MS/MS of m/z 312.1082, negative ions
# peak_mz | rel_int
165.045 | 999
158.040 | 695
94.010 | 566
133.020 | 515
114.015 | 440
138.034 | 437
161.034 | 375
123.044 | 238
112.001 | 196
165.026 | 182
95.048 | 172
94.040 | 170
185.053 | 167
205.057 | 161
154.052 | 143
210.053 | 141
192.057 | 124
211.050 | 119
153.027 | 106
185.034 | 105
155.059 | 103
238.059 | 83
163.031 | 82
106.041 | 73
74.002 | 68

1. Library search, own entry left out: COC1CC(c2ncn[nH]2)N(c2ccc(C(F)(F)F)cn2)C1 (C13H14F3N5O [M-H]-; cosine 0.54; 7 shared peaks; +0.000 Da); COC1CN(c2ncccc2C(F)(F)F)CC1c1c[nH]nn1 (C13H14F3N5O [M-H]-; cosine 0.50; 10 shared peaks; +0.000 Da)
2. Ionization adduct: [M-H]-
3. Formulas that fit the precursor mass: C13H14F3N5O (+1.4 ppm), C11H19F3N3O2P (-3.9 ppm), C9H21FN5O2PS (+5.5 ppm); 38 CHNOPSFCl formulas within 10 ppm
4. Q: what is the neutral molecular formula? C13H14F3N5O
5. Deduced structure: COC1CN(c2ccc(C(F)(F)F)cn2)CC1c1c[nH]nn1
6. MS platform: Bruker timsTOF Pro 2
7. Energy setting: 60 eV
8. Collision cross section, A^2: 180.8
